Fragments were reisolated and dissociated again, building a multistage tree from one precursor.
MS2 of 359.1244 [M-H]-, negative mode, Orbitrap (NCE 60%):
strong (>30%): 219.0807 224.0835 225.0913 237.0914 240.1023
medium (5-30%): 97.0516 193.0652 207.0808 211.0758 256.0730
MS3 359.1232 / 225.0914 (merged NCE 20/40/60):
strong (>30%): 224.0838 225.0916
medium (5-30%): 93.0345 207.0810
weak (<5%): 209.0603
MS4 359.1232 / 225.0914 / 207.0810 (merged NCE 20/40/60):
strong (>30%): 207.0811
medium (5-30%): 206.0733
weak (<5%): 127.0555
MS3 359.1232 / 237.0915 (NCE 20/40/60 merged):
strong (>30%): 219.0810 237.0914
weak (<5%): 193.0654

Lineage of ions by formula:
C18H19N2O6-, minus C3H6N2O4 gives C15H13O2-, minus H2O gives C15H11O-
C18H19N2O6-, minus C2H6N2O4 gives C16H13O2-
Q: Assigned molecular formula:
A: C18H20N2O6
Q: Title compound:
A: L,L-dityrosine
Q: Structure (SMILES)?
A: c1cc(CC(N)C(=O)O)cc(-c2cc(CC(N)C(=O)O)ccc2O)c1O
